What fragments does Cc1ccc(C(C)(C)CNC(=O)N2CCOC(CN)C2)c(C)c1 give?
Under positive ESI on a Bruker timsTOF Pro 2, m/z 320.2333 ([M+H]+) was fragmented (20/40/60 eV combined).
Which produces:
320.234[100] C18H30N3O2+
117.103[50] C5H13N2O+
119.086[30]
100.076[15] C5H10NO+
303.208[14] C18H27N2O2+
143.082[13] C6H11N2O2+
74.061[10] C3H8NO+
88.076[7] C4H10NO+
214.156[6] C10H20N3O2+
161.133[5] C12H17+
160.109[5] C6H14N3O2+
91.055[3] C7H7+
125.072[3] C6H9N2O+
98.061[3] C5H8NO+
105.070[2] C8H9+
133.065[2]
